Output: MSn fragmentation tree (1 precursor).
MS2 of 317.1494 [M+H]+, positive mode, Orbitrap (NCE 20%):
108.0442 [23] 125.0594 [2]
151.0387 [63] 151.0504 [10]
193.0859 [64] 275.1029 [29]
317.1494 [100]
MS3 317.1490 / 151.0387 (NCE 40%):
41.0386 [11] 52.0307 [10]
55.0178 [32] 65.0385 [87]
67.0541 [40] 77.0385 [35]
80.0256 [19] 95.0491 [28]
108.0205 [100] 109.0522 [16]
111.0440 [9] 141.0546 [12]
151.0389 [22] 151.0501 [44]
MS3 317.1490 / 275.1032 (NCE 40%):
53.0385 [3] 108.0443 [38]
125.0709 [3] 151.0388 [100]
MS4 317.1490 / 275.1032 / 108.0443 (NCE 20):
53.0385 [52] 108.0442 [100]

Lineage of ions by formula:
C17H21N2O4+, minus C9H14N2O gives C8H7O3+
C17H21N2O4+, minus C3H6 gives C14H15N2O4+, minus C8H9NO3 gives C6H6NO+
Question: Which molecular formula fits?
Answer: C17H20N2O4
Question: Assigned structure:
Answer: COc1cc(C(=O)NN=Cc2ccc(C)o2)ccc1OC(C)C
Question: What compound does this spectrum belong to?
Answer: 4-isopropoxy-3-methoxy-N'-[(5-methyl-2-furyl)methylene]benzohydrazide
